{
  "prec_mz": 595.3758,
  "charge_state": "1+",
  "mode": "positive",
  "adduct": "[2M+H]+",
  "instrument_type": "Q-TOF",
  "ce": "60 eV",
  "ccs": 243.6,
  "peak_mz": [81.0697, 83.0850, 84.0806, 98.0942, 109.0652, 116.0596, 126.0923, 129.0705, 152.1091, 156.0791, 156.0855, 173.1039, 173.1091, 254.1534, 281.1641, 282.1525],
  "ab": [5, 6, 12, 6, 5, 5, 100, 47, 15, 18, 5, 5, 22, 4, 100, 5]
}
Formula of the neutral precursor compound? C18H23N3O. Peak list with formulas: 173.1091 C11H13N2+, 152.1091 C9H14NO+, 129.0705 C10H9+, 126.0923 C7H12NO+, 109.0652 C7H9O+, 84.0806 C5H10N+, 83.0850 C6H11+, 81.0697 C6H9+. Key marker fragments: 84.0806 = tetrahydropyridinium (piperidine type). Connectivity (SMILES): CC1(C)NC(=O)CCC1NC1CC(C#N)(c2ccccc2)C1.
